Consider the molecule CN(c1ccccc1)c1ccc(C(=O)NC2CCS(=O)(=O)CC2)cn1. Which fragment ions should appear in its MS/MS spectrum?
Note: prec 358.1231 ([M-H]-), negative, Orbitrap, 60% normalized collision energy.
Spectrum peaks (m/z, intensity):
picco 41.998 int. 36 (CNO-); picco 46.996 int. 15 (CH3S-); picco 63.962 int. 100 (O2S-); picco 64.970 int. 10 (HO2S-); picco 76.019 int. 6 (C5H2N-); picco 94.029 int. 10; picco 106.066 int. 80 (C7H8N-); picco 117.996 int. 10 (C3H4NO2S-); picco 158.035 int. 17; picco 183.092 int. 13 (C12H11N2-)
